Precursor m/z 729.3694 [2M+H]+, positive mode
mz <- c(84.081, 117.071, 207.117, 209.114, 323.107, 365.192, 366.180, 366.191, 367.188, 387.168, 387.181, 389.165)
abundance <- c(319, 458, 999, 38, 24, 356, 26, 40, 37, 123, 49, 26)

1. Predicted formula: C19H28N2O3S
2. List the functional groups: amide; sulfonamide; benzene ring; piperidine
3. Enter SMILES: CCCS(=O)(=O)NC1CCN(C(=O)CC2CCc3ccccc32)CC1
4. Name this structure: N-{1-[2-(2,3-dihydro-1H-inden-1-yl)acetyl]piperidin-4-yl}propane-1-sulfonamide
5. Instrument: Bruker timsTOF Pro 2
6. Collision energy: 60 eV
7. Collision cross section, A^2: 265.4
